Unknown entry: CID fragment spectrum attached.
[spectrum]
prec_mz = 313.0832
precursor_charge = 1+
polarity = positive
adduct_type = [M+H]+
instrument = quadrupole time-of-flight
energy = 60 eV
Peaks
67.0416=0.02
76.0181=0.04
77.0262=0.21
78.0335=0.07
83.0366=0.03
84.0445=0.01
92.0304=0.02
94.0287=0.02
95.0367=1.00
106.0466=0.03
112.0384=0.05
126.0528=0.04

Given [M+H]+, one obtains M = 313.0832 - 1.0073 = 312.0759 Da.
formula_candidates=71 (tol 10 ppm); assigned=C11H15F3N2O3S; error=+1.2 ppm; rdbe=4
Main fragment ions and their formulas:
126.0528 C4H7F3N+, loss of C7H9NO3S
95.0367 C5H5NO+, loss of C6H11F3NO2S
78.0335 C5H4N+, loss of C6H12F3NO3S
77.0262 C5H3N+, loss of C6H13F3NO3S
76.0181 C5H2N+, loss of C6H14F3NO3S
Annotated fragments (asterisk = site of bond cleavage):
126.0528 *N(CC)CC(F)(F)F
95.0367 *Oc1ccc(*)cn1
78.0335 *c1ccc(*)nc1
77.0262 *c1ccc(*)nc1
Thus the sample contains 6-ethoxy-N-ethyl-N-(2,2,2-trifluoroethyl)pyridine-3-sulfonamide (C11H15F3N2O3S), drawn as CCOc1ccc(S(=O)(=O)N(CC)CC(F)(F)F)cn1.
